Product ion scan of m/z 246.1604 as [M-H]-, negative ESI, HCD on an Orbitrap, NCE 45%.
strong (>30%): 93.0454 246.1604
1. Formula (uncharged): C14H21N3O
2. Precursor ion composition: C14H20N3O-
3. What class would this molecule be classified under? N-arylamides
4. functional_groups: amide, primary amine, pyridine
5. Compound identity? trans-4-[(1R)-1-aminoethyl]-N-pyridin-4-ylcyclohexane-1-carboxamide
6. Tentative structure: CC(N)C1CCC(C(=O)Nc2ccncc2)CC1
